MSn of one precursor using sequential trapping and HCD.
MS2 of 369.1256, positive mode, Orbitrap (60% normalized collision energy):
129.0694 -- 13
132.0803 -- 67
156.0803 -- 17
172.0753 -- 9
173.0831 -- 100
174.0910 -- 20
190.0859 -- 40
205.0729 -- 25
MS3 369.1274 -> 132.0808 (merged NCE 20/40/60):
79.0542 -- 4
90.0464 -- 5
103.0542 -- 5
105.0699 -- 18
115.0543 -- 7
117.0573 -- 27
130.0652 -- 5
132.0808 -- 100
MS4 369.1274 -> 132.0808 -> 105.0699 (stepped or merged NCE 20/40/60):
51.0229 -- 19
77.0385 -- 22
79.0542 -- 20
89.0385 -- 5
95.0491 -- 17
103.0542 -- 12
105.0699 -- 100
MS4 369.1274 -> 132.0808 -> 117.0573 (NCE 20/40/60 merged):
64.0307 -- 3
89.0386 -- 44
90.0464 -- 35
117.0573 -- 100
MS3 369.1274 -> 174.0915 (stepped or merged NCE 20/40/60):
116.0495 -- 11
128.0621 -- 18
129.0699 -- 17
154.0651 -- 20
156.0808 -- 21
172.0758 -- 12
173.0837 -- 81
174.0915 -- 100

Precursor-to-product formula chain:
C20H21N2O3S+ -(C11H11NO3S)-> C9H10N+ -(CHN)-> C8H9+
C20H21N2O3S+ -(C11H11NO3S)-> C9H10N+ -(CH3)-> C8H7N+
C20H21N2O3S+ -(C9H9NO2S)-> C11H12NO+
1. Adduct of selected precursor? [M+H]+
2. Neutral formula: C20H20N2O3S
3. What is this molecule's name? 6-(3,4-dihydroisoquinolin-2(1H)-ylsulfonyl)-4,8-dimethylquinolin-2(1H)-one
4. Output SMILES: Cc1cc(=O)[nH]c2c(C)cc(S(=O)(=O)N3CCc4ccccc4C3)cc12
